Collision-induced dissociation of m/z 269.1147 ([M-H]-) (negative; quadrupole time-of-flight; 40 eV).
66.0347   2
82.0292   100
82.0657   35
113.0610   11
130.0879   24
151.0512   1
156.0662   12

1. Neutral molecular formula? C12H18N2O5
2. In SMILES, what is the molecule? Cc1onc(CO)c1C(=O)NC(CC(C)C)C(=O)O
3. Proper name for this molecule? (2R)-2-{[3-(hydroxymethyl)-5-methyl-1,2-oxazol-4-yl]formamido}-4-methylpentanoic acid
